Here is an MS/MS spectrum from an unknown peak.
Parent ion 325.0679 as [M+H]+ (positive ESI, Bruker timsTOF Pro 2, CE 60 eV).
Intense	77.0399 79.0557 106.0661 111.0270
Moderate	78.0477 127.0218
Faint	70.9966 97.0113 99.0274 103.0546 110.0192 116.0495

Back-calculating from [M+H]+, 325.0679 - 1.0073 yields a neutral mass of 324.0606 Da.
Neutral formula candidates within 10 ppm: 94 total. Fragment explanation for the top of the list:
C14H16N2O3S2 +1.2 ppm, 100%
C9H8F4N6O3 +3.8 ppm, 100%
C15H9FN6S +3.9 ppm, 100%
On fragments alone C14H16N2O3S2 and C9H8F4N6O3 are a draw. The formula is C14H16N2O3S2 (+1.2 ppm, RDBE 8).
Fragment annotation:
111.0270 C6H7S+, loss of C8H10N2O3S
106.0661 C7H8N+, loss of C7H9NO3S2
79.0557 C6H7+, loss of C8H10N2O3S2
78.0477 C6H6+, loss of C8H11N2O3S2
77.0399 C6H5+, loss of C8H12N2O3S2; phenyl
Verdict: Cc1cc(S(=O)(=O)NC(C(N)=O)c2ccccc2)c(C)s1 (formula C14H16N2O3S2).
